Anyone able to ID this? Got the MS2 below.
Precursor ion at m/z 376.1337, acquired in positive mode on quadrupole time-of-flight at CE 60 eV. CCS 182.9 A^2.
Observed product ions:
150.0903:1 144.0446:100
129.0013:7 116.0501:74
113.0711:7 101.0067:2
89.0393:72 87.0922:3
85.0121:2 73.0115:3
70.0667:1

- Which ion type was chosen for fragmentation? [M+H]+
- Exact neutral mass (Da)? 375.1253
- State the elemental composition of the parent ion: C18H22N3O4S+
- Which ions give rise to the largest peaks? 144.0446 C9H6NO+, 129.0013 C5H5O2S+, 116.0501 C8H6N+, 113.0711 C5H9N2O+
- Ion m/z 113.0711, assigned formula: C5H9N2O+
- Going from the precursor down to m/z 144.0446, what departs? C9H16N2O3S
- Composition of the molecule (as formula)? C18H21N3O4S
- Calculate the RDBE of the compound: 10
- Predicted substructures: amide, benzene ring, indole, piperazine
- Structure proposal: O=C(c1cc2ccccc2[nH]1)N1CCN(C(=O)C2CCS(=O)(=O)C2)CC1
